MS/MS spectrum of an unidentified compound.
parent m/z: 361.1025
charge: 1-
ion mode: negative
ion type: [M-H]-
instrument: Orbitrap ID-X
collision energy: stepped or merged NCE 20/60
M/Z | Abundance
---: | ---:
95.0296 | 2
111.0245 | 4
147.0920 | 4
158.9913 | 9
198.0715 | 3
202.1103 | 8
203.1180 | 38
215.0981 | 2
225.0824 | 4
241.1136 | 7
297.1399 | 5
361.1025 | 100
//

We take [M-H]-, so the intact neutral weighs 361.1025 + 1.0073 = 362.1098 Da.
5 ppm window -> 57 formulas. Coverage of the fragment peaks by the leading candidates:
C18H19FN2O3S -0.7 ppm, 100%
C9H21F2N6O3PS -1.0 ppm, 100%
C10H21ClF2N6O2S -1.5 ppm, 96%
C11H25ClFN4O2PS -2.9 ppm, 96%
Coverage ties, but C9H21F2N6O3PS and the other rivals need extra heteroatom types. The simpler C18H19FN2O3S is right (-0.7 ppm; RDBE 10).
Working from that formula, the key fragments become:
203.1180 C12H15N2O-, loss of C6H3FO2S
202.1103 C12H14N2O-, loss of C6H4FO2S
147.0920 C9H11N2-, loss of C9H7FO3S
Substructure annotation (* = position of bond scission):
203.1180 *Nc1ccc(C)c(N2CCCCC2=O)c1
202.1103 *Nc1ccc(C)c(N2CCCCC2=O)c1
Pretty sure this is Cc1ccc(NS(=O)(=O)c2ccc(F)cc2)cc1N1CCCCC1=O - formula checks out as C18H19FN2O3S.
